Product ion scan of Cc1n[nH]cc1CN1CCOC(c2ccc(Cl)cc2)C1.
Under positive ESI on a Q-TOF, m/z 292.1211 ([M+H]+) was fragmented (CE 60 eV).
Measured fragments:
'95.061': 1.000 C5H7N2+; '68.050': 0.096 C4H6N+; '130.066': 0.069 C9H8N+; '66.035': 0.059 C4H4N+; '119.074': 0.053 C8H9N+; '125.015': 0.051 C7H6Cl+; '153.034': 0.050; '118.066': 0.048 C8H8N+; '103.055': 0.041 C8H7+; '132.082': 0.023 C9H10N+; '128.063': 0.022 C10H8+; '117.058': 0.020 C8H7N+
CCS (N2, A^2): 173.8
